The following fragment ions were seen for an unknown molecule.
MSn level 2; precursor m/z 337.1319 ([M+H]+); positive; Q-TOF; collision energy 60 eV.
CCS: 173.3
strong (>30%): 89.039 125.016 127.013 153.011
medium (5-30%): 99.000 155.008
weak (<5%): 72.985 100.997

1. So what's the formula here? C17H21ClN2O3
2. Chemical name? 1-[6-(2-chloro-4-methylbenzoyl)-octahydro-2H-pyrido[4,3-b][1,4]oxazin-4-yl]ethan-1-one
3. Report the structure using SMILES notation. CC(=O)N1CCOC2CCN(C(=O)c3ccc(C)cc3Cl)CC21
